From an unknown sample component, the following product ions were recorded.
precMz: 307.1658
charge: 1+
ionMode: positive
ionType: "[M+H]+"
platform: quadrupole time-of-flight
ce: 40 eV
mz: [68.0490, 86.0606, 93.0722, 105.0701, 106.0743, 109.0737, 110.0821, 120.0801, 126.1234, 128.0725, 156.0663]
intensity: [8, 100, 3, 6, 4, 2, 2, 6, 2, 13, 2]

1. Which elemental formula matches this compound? C16H22N2O4
2. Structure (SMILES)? COCc1ccccc1CNC(=O)C1CC(O)CN1C(C)=O
3. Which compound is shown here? (2R,4R)-1-acetyl-4-hydroxy-N-{[2-(methoxymethyl)phenyl]methyl}pyrrolidine-2-carboxamide
